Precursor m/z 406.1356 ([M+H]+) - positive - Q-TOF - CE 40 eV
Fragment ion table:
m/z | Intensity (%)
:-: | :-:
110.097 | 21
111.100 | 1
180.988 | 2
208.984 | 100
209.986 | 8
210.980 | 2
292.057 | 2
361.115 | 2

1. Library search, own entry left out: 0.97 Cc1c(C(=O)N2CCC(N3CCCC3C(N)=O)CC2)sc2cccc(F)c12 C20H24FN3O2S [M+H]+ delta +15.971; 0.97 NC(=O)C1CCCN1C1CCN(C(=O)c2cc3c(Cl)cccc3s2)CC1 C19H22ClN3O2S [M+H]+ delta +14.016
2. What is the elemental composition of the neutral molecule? C20H24ClN3O2S
3. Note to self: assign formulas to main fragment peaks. 208.984 C10H6ClOS+; 110.097 C7H12N+
4. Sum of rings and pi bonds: 10
5. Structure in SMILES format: Cc1ccc2c(Cl)c(C(=O)N3CCC(N4CCCC4C(N)=O)CC3)sc2c1
